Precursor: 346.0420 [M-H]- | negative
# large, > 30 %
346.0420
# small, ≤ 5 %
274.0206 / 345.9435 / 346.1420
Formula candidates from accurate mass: C16H14ClN3O2S (-0.7 ppm), C14H10FN5O3S (+1.3 ppm), C11H17ClF3N3S2 (-3.4 ppm), C9H16ClF5NO3P (+4.7 ppm), C8H13Cl2F2N7O2 (+4.9 ppm); 54 CHNOPSFCl formulas within 5 ppm. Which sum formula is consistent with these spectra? C16H14ClN3O2S. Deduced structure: CCOC(=O)c1sc2ncnc(Nc3ccc(Cl)cc3)c2c1C. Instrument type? Orbitrap ID-X. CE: NCE 20%.
